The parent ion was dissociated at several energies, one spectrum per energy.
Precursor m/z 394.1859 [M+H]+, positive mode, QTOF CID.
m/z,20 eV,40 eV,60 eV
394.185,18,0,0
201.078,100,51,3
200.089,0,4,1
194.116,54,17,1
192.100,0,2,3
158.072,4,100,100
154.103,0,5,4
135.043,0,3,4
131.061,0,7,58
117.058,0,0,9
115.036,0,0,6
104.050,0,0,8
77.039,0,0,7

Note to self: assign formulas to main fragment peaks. 201.078 C10H9N4O+; 194.116 C9H15F3N+. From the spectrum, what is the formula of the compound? C19H22F3N5O. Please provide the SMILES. O=C(NCc1ncnn1-c1ccccc1)N1CCC(C(F)(F)F)C2(CCC2)C1. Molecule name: N-[(1-phenyl-1H-1,2,4-triazol-5-yl)methyl]-9-(trifluoromethyl)-6-azaspiro[3.5]nonane-6-carboxamide.
